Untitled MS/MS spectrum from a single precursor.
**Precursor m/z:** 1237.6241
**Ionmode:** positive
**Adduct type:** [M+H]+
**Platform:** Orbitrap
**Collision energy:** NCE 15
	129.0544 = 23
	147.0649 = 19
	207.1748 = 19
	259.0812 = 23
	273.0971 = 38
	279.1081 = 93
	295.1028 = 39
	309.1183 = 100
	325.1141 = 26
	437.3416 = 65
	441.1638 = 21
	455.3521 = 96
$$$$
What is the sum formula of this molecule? C59H96O27. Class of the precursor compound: Lipids and lipid-like molecules > Prenol lipids > Terpene glycosides. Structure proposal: C1CC2(C)C(=CCC3C4(C)CCC(OC5OCC(O)C(OC6OC(CO)C(O)C(O)C6O)C5O)C(C)(CO)C4CCC32C)C2CC(C)(C)CCC12C(=O)OC1OC(COC2OC(CO)C(OC3OC(C)C(O)C(O)C3O)C(O)C2O)C(O)C(O)C1O. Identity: leiyemudanoside B.
